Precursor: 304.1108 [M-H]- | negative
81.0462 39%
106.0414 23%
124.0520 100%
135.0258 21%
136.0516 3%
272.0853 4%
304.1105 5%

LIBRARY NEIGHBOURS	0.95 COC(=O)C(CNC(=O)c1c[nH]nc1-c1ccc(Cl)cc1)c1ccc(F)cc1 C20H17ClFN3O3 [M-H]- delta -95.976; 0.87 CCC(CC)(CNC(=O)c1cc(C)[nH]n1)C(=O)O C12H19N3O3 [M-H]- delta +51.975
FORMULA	C15H16FN3O3
FRAGMENTS	124.0520 C5H6N3O-; 106.0414 C5H4N3-; 81.0462 C4H5N2-
SMILES	COC(=O)C(CNC(=O)c1cn[nH]c1C)c1ccc(F)cc1
INSTRUMENT	Bruker timsTOF Pro 2
COLLISION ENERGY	stepped 20/40/60 eV
CCS	176.4
